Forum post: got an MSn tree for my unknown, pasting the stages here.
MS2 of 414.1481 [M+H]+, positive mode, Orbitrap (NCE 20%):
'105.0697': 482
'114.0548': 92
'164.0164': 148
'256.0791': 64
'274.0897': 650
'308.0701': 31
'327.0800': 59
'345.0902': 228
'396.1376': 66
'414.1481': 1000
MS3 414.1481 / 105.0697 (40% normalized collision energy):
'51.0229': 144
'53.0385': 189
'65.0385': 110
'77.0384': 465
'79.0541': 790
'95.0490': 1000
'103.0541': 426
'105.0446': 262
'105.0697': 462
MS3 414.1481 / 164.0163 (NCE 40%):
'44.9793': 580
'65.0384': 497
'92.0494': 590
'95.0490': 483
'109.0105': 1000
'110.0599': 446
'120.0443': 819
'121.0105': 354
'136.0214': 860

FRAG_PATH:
C21H24N3O4S+, minus C13H15N3O4S gives C8H9+
C21H24N3O4S+, minus C13H18N2O3 gives C8H6NOS+
1. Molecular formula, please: C21H23N3O4S
2. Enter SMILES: Cc1cccc(CN2N=C(C(=O)N3CCOCC3)S(=O)(=O)c3ccc(C)cc32)c1
